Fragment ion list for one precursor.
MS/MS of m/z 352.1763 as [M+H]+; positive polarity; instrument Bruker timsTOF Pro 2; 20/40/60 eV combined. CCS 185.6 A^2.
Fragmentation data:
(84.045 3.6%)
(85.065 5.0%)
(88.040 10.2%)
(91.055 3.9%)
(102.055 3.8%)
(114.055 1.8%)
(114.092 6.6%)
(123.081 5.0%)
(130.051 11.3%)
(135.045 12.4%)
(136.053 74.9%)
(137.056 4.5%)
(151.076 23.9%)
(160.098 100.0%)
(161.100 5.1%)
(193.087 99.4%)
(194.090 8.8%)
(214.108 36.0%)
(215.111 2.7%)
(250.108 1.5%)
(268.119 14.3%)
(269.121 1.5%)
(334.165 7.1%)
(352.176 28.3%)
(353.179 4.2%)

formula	C18H25NO6
smiles	COc1cc(C)ccc1OCCC(=O)N(CC(=O)O)C1CCOCC1
